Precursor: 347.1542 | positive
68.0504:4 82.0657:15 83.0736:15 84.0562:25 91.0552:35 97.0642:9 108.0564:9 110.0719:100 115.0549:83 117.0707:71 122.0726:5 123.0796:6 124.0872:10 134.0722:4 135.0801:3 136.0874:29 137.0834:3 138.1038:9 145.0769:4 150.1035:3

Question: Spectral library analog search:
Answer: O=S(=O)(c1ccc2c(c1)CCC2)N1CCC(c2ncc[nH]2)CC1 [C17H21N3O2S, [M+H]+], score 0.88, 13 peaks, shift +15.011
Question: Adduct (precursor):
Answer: [M+H]+
Question: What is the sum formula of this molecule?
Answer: C17H22N4O2S
Question: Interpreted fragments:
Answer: 136.0874 C7H10N3+, 117.0707 C9H9+, 115.0549 C9H7+, 110.0719 C5H8N3+, 91.0552 C7H7+
Question: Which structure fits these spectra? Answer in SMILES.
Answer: Cn1cnnc1C1CCCN(S(=O)(=O)c2ccc3c(c2)CCC3)C1
Question: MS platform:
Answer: Bruker timsTOF Pro 2
Question: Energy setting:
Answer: 60 eV
Question: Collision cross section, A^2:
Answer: 182.1
